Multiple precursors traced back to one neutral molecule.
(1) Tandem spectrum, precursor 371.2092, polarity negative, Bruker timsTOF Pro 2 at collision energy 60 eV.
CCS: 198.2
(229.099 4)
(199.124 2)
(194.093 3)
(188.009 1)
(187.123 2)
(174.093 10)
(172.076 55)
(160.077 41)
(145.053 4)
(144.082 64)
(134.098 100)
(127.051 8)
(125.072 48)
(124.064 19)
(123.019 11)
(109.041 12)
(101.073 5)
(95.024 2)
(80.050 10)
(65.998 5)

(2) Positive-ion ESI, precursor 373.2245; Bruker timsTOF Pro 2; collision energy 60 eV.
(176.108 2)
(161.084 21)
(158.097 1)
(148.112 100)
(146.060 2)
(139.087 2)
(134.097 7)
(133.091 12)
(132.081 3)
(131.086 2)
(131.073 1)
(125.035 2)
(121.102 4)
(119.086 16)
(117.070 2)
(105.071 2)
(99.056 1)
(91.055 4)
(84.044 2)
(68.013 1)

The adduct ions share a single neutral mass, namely 372.2165 from 371.2092 as [M-H]-; 372.2172 from 373.2245 as [M+H]+.
Formula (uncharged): C20H28N4O3. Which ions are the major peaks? from the [M-H]- precursor, 172.076 C11H10NO-; 160.077 C10H10NO-; 144.082 C10H10N-; 134.098 C9H12N-; 125.072 C6H9N2O-. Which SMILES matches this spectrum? Cc1cc(C)c(NC(=O)CN(C)CC(=O)Nc2cc(C(C)C)no2)c(C)c1.
